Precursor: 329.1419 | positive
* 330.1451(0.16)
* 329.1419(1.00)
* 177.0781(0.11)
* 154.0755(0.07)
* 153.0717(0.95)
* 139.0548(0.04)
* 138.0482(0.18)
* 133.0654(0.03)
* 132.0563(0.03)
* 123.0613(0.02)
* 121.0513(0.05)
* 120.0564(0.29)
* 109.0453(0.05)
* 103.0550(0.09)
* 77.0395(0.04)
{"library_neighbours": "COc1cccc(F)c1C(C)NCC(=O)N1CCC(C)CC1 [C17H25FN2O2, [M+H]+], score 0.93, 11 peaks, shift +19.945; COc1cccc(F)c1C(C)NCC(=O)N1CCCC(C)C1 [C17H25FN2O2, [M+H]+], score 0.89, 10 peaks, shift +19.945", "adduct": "[M+H]+", "candidate_formulas": "C17H17FN4O2 (+3.3 ppm), C9H18F6N4O2 (+3.7 ppm), C20H24S2 (+8.2 ppm); 51 CHNOPSFCl formulas within 10 ppm", "formula": "C17H17FN4O2", "diagnostic_ions": "109.0453 = fluorobenzyl", "smiles": "COc1ccc(C(C)NC(=O)Cn2nnc3ccccc32)cc1F", "name": "2-(1H-1,2,3-benzotriazol-1-yl)-N-[1-(3-fluoro-4-methoxyphenyl)ethyl]acetamide", "instrument": "Bruker timsTOF Pro 2", "collision_energy": "stepped 20/40/60 eV", "ccs": "176.7"}
